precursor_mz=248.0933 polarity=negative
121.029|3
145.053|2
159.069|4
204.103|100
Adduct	[M-H]-
Formula	C13H15NO4
Precursor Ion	C13H14NO4-
Fragments	204.103 C12H14NO2-; 159.069 C10H9NO-
Groups	carboxylic acid, amide, benzene ring, morpholine
Smiles	CC1CN(C(=O)c2ccc(C(=O)O)cc2)CCO1
Instrument	Bruker timsTOF Pro 2
Collision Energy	40 eV
Ccs	176.7
